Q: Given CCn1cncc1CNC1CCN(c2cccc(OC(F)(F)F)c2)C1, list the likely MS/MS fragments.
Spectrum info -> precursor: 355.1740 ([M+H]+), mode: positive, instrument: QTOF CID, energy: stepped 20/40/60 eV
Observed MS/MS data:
> 355.174 : 100 [C17H22F3N4O+]
> 230.078 : 3 [C11H11F3NO+]
> 228.064 : 6 [C11H9F3NO+]
> 188.032 : 2 [C8H5F3NO+]
> 109.077 : 46
> 97.077 : 50 [C5H9N2+]
> 82.065 : 2 [C5H8N+]
> 82.052 : 3 [C4H6N2+]
> 81.045 : 10 [C4H5N2+]
> 69.045 : 20 [C3H5N2+]
CCS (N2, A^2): 171.0
